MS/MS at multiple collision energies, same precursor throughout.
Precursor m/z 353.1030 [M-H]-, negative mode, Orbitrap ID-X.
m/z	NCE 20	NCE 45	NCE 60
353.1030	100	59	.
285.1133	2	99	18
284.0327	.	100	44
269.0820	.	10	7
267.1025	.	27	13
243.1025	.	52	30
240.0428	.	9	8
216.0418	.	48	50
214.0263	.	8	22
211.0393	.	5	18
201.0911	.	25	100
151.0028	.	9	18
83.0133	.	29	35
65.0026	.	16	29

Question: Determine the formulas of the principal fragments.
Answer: 284.0327 C15H8O6-; 151.0028 C7H3O4-
Question: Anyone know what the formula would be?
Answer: C20H18O6
Question: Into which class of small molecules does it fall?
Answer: Isoflavonoids
Question: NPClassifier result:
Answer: Shikimates and Phenylpropanoids; Isoflavonoids; Isoflavones
Question: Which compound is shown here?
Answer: Licoisoflavone A
Question: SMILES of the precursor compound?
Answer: CC(C)=CCc1c(O)ccc(-c2coc3cc(O)cc(O)c3c2=O)c1O
